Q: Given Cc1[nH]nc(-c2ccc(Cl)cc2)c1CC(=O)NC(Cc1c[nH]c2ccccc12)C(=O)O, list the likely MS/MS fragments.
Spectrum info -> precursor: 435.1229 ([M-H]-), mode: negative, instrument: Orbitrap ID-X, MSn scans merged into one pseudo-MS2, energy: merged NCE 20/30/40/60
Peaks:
72.0086 7 C2H2NO2-
74.0243 38 C2H4NO2-
116.0500 72 C8H6N-
142.0655 21 C10H8N-
159.0920 27 C10H11N2-
162.0107 11 C9H5ClN-
190.0055 6
203.0258 5
203.0812 100 C11H11N2O2-
216.0084 6
231.0315 41
435.1204 9 C23H20ClN4O3-
